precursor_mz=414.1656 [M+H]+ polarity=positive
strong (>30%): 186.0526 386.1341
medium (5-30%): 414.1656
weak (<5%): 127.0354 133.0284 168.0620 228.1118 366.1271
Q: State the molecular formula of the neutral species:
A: C20H18F3N7
Q: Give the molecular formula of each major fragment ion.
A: 386.1341 C18H15F3N7+, 366.1271 C18H14F2N7+
Q: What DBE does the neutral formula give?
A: 14
Q: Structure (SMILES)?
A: FC(F)(F)c1ccc(-c2c(-c3nn(C)c4ncnc(N5CCC5)c34)cnn2C)cc1
Q: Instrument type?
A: Orbitrap ID-X
Q: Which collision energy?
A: 45% (normalized)
